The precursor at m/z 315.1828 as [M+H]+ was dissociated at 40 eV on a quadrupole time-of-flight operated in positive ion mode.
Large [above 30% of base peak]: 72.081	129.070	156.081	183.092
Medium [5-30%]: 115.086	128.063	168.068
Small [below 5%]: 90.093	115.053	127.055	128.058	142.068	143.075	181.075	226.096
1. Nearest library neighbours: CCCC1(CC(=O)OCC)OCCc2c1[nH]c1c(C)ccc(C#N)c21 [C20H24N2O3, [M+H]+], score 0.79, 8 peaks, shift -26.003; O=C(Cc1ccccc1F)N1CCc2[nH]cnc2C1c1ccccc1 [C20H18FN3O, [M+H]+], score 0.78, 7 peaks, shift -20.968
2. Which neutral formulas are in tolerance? C11H24F2N4O4 (-3.3 ppm), C17H22N4O2 (+4.0 ppm), C17H30OS2 (+5.5 ppm), C14H28F2O3S (+8.9 ppm); 26 CHNOPSFCl formulas within 10 ppm
3. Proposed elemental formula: C17H22N4O2
4. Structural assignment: CC(NC(=O)NCC(C)(C)O)c1ccc(-c2cncnc2)cc1
